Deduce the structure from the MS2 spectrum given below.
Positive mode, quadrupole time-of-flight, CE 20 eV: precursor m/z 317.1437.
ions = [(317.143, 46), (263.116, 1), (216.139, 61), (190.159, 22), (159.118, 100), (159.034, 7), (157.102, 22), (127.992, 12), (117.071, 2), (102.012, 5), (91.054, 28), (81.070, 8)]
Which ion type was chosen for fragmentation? [M+H]+. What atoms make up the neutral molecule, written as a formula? C16H20N4OS. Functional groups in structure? urea; benzene ring. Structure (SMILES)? CN(C(=O)Nc1nncs1)C1CCC(c2ccccc2)CC1.
